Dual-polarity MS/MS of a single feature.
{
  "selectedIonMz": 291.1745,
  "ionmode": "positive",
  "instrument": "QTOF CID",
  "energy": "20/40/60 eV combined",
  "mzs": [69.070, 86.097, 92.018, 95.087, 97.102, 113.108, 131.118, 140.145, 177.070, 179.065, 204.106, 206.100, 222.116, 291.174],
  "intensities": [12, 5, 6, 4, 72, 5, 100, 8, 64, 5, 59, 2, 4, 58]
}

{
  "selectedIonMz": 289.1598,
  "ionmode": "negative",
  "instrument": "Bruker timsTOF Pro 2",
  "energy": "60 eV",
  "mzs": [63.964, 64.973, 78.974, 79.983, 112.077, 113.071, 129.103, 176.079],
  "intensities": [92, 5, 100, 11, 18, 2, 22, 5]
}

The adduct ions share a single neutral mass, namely 290.1672 from 291.1745 as [M+H]+; 290.1671 from 289.1598 as [M-H]-.
Formula	C13H26N2O3S
Fragments	from the [M-H]- precursor, 129.103 C6H13N2O-, 112.077 C6H10NO-, 79.983 H2NO2S-, 78.974 HNO2S-, 63.964 O2S-
Smiles	CCCNC(=O)C(C)NS(=O)(=O)CC1CCCCC1
